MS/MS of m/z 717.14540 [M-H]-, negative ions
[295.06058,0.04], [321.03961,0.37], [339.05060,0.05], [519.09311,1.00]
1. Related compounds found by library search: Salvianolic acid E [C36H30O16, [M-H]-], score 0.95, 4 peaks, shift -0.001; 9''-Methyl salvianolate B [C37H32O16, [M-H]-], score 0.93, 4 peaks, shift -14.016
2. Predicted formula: C36H30O16
3. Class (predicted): Phenylpropanoids and polyketides > 2-arylbenzofuran flavonoids
4. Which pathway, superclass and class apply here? Shikimates and Phenylpropanoids; Lignans
5. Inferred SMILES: c1cc(O)c2c(c1C=CC(=O)OC(Cc1ccc(O)c(O)c1)C(=O)O)C(C(=O)OC(Cc1ccc(O)c(O)c1)C(=O)O)C(c1ccc(O)c(O)c1)O2
6. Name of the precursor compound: Salvianolic acid B
7. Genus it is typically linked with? Salvia
8. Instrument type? Orbitrap ID-X
9. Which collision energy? 15% (normalized)
